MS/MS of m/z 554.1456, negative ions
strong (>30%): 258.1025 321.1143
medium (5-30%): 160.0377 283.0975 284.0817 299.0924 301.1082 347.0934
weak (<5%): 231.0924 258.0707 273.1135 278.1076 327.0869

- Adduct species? [M+HCOO]-
- Top-ranked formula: C26H19F4N5O2
- What's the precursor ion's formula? C27H20F4N5O4-
- Can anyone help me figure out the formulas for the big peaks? 231.0924 C16H11N2-, 160.0377 C7H5F3N-
- Inferred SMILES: Cc1cnc(-c2ccc(-c3ccc(NC(=O)Nc4cccc(C(F)(F)F)c4)cc3F)c3c2C(=O)NC3)[nH]1
- Instrument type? Orbitrap ID-X
- Which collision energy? NCE 60
